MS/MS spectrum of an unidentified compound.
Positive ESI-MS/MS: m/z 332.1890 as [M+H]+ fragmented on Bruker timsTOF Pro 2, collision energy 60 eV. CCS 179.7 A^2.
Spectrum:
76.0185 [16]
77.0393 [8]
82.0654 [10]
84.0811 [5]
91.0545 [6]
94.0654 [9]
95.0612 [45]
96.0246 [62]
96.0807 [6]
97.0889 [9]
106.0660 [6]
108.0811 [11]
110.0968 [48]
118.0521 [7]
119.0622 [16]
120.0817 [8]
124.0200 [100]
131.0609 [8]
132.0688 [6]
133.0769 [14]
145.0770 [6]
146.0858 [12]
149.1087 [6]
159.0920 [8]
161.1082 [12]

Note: [M+H]+ assumed; M = 332.1890 - 1.0073 = 331.1817 Da.
Got 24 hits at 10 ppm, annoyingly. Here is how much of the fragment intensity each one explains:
C14H23F2N5O2 -0.8 ppm, 96%
C15H27FN3O2P -2.3 ppm, 96%
C17H22FN5O +2.7 ppm, 100%
C14H26FN5OS -7.5 ppm, 96%
C12H25N7O2S +8.1 ppm, 95%
The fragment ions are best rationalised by C17H22FN5O (delta +2.7 ppm, RDBE 9).
Working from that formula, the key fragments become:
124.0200 C6H3FNO+, loss of C11H20N4
110.0968 C7H12N+, loss of C10H11FN4O
108.0811 C7H10N+, loss of C10H13FN4O
97.0889 C6H11N+, loss of C11H12FN4O
96.0246 C5H3FN+, loss of C12H20N4O
82.0654 C5H8N+, loss of C12H15FN4O
76.0185 C5H2N+, loss of C12H21FN4O
These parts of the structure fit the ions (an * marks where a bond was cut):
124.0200 *C(=O)c1ccncc1F
110.0968 *CC1CCCN(C)C1*
108.0811 *CC1CCCN(C)C1*
97.0889 *C1CCCN(C)C1*
The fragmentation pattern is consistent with CN1CCCC(CNC(=O)c2ccncc2F)C1c1ccnn1C, formula C17H22FN5O.
